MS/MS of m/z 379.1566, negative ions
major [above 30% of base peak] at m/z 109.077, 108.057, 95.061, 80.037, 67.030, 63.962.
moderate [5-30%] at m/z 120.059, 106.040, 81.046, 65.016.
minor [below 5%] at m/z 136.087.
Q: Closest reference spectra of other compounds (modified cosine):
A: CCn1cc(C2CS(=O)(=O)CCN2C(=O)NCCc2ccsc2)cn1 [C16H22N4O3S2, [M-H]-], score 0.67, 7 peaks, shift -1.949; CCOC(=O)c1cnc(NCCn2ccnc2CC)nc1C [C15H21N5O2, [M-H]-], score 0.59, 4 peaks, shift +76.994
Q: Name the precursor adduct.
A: [M-H]-
Q: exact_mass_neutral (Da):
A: 380.1631
Q: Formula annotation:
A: C16H24N6O3S
Q: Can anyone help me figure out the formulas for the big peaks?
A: 109.077 C6H9N2-; 95.061 C5H7N2-; 81.046 C4H5N2-; 67.030 C3H3N2-; 63.962 O2S-
Q: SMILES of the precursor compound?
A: CCn1cc(C2CS(=O)(=O)CCN2C(=O)NCCCn2cccn2)cn1
Q: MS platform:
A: Bruker timsTOF Pro 2
Q: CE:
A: 60 eV
Q: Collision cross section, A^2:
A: 183.5
